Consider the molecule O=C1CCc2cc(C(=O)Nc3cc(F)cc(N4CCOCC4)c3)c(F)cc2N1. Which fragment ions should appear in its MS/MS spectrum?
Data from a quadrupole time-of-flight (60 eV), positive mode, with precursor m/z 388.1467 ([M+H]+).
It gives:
big peaks, 30-100%	192.0460 [C10H7FNO2+]
mid-size peaks, 5-30%	135.0485	136.0565	150.0356	164.0514
small peaks, 0-5%	109.0453 [C7H6F+]	122.0410	153.0828 [C8H10FN2+]	197.1093
